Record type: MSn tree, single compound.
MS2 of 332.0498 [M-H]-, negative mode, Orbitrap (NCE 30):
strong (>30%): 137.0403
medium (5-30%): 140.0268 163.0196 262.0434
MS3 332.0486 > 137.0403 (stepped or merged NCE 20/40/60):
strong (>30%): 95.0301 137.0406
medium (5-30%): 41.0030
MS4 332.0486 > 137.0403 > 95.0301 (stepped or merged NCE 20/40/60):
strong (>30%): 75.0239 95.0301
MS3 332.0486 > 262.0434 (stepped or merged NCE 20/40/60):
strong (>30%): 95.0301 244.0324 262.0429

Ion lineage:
C17H12ClFNO3- -(C9H6ClNO2)-> C8H6FO- -(C2H2O)-> C6H4F-
C17H12ClFNO3- -(FH3O3)-> C17H9ClN-
Write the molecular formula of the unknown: C17H13ClFNO3
Please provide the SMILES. Cc1ccc(Cl)cc1NC(=O)C(=O)C=C(O)c1ccc(F)cc1
Compound: SEC inhibitor KL-2
